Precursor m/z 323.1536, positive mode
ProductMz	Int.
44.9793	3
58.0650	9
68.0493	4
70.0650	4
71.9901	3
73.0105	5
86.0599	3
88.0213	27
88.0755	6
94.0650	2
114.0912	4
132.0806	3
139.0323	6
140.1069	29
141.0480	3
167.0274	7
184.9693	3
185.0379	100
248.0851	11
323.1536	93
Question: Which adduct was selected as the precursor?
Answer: [M+H]+
Question: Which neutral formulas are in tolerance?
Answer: C15H22N4O2S (-0.1 ppm), C14H24ClFN2O3 (+1.2 ppm), C10H23ClN8S (+2.6 ppm), C12H20F2N4O4 (+3.3 ppm); 16 CHNOPSFCl formulas within 5 ppm
Question: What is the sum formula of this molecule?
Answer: C15H22N4O2S
Question: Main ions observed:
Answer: 248.0851 C12H14N3OS+, 140.1069 C8H14NO+, 58.0650 C3H8N+
Question: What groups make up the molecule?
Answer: amide; tertiary amine; piperidine; morpholine; thiazole
Question: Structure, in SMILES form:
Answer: CN1CCOC2CCN(C(=O)c3csc(NC4CC4)n3)CC21
Question: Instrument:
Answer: Orbitrap ID-X, MSn scans merged into one pseudo-MS2
Question: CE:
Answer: NCE 20/40/45/60 merged
